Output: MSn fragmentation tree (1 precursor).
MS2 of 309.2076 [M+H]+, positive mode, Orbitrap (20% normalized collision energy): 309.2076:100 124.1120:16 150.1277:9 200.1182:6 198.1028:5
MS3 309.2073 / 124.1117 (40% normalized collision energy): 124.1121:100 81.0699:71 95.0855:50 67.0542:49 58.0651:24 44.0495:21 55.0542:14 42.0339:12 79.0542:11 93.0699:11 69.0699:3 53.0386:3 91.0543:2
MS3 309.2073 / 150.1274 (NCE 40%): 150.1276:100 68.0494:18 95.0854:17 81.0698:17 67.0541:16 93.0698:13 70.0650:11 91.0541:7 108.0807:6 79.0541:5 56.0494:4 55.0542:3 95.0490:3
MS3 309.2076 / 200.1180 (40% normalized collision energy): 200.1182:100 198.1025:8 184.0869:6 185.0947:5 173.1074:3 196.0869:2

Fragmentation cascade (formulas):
C19H25N4+, minus C11H11N3 gives C8H14N+
C19H25N4+, minus C9H9N3 gives C10H16N+
C19H25N4+, minus C7H11N gives C12H14N3+
formula: C19H24N4
smiles: N#Cc1cc2c(nc1N1CC(N3CC4CCCC4C3)C1)CCC2
name: 2-(3-{octahydrocyclopenta[c]pyrrol-2-yl}azetidin-1-yl)-5H,6H,7H-cyclopenta[b]pyridine-3-carbonitrile
